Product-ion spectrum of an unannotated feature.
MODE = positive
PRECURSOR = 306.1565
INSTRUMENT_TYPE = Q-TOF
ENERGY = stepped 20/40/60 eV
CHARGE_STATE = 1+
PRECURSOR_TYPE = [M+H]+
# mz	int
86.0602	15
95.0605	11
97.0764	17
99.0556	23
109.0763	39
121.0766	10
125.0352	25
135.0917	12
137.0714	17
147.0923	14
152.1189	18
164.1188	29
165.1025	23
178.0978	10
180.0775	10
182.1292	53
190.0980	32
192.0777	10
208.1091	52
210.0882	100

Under [M+H]+, neutral M equals 306.1565 - 1.0073 = 305.1492 Da.
Candidate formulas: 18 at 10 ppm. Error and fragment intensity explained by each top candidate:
C14H19N5O3 +1.4 ppm, 100%
C12H21F2N5S +2.1 ppm, 67%
C11H20FN5O4 -2.3 ppm, 56%
C9H20ClN9O +4.2 ppm, 95%
C12H18F3N5O +9.4 ppm, 70%
C14H19N5O3 (+1.4 ppm, RDBE 8) gives the best fit to the product ions.
The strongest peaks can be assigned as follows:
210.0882 C9H12N3O3+, loss of C5H8N2
208.1091 C10H14N3O2+, loss of C4H6N2O
190.0980 C10H12N3O+, loss of C4H8N2O2
182.1292 C9H16N3O+, loss of C5H4N2O2
165.1025 C9H13N2O+, loss of C5H7N3O2
164.1188 C9H14N3+, loss of C5H6N2O3
125.0352 C5H5N2O2+, loss of C9H15N3O
109.0763 C6H9N2+, loss of C8H11N3O3
99.0556 C4H7N2O+, loss of C10H13N3O2
Possible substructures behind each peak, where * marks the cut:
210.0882 *C1OCCC1NC(=O)Nc1nocc1C
208.1091 *C(=O)NC1CCOC1c1cnn(C)c1C
182.1292 *NC1CCOC1c1cnn(C)c1C
165.1025 *C1CCOC1c1cnn(C)c1C
Annotation: Cc1conc1NC(=O)NC1CCOC1c1cnn(C)c1C, C14H19N5O3
